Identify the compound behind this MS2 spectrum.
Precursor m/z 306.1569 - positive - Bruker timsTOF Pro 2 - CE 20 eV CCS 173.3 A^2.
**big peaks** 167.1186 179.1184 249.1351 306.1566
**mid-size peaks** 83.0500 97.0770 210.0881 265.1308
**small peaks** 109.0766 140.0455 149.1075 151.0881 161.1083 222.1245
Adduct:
[M+H]+
Formula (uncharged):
C14H19N5O3
What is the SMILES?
CCn1cc(C2OCCC2CNC(=O)c2nonc2C)cn1
